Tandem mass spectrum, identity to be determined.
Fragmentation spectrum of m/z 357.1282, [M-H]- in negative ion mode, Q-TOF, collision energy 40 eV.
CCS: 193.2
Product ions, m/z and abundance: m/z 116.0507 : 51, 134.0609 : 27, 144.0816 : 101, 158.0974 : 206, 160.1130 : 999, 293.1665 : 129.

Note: [M-H]- assumed; M = 357.1282 + 1.0073 = 358.1355 Da.
There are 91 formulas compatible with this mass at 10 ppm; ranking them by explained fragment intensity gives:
C19H22N2O3S +1.0 ppm, 100%
C16H23FN2O4S -2.2 ppm, 100%
C13H23N6O2PS +3.9 ppm, 100%
Equal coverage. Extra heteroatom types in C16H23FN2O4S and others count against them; C19H22N2O3S stands (+1.0 ppm, RDBE 10).
Fragments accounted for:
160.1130 C11H14N-, loss of C8H7NO3S
158.0974 C11H12N-, loss of C8H9NO3S
144.0816 C10H10N-, loss of C9H11NO3S
116.0507 C8H6N-, loss of C11H15NO3S
Observed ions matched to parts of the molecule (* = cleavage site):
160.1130 *N1CC(C(C)C)c2ccccc21
158.0974 *N1CC(C(C)C)c2ccccc21
116.0507 *C1CN(*)c2ccccc21
Structure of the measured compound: N-methyl-4-[3-(propan-2-yl)-2,3-dihydro-1H-indole-1-carbonyl]benzene-1-sulfonamide, C19H22N2O3S, CNS(=O)(=O)c1ccc(C(=O)N2CC(C(C)C)c3ccccc32)cc1.
